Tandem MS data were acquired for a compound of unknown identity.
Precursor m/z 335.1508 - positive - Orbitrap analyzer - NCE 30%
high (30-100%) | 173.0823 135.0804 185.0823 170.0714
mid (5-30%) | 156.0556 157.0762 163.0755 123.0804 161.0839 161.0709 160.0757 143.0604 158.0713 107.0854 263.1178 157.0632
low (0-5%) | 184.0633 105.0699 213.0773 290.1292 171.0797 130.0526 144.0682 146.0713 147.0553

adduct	[M+H]+
formula	C19H18N4O2
name	2-(3,5-dimethylphenoxy)-N'-(2-quinoxalinylmethylene)acetohydrazide
smiles	Cc1cc(C)cc(OCC(=O)NN=Cc2cnc3ccccc3n2)c1
